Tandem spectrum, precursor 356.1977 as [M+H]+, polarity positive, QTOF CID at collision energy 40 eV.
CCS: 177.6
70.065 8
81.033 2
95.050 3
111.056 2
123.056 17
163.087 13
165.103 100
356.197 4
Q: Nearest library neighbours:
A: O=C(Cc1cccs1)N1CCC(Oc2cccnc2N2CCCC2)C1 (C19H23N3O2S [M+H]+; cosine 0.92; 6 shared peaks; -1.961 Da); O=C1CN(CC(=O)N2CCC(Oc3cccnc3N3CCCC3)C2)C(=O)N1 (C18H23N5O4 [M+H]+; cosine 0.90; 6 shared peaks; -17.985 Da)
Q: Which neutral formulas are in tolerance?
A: C12H27ClFN7O2 (+1.5 ppm), C20H25N3O3 (+2.3 ppm), C18H22FN7 (-4.6 ppm), C20H25F4N (-5.3 ppm); 43 CHNOPSFCl formulas within 10 ppm
Q: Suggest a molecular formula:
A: C20H25N3O3
Q: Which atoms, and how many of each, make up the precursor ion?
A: C20H26N3O3+
Q: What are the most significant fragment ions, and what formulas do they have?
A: 165.103 C9H13N2O+, 163.087 C9H11N2O+, 123.056 C6H7N2O+, 95.050 C6H7O+, 70.065 C4H8N+
Q: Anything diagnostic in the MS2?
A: 70.065 = pyrrolinium (proline/pyrrolidine immonium)
Q: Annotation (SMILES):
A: O=C(CCc1ccoc1)N1CCC(Oc2cccnc2N2CCCC2)C1
Q: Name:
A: 3-(furan-3-yl)-1-(3-{[2-(pyrrolidin-1-yl)pyridin-3-yl]oxy}pyrrolidin-1-yl)propan-1-one
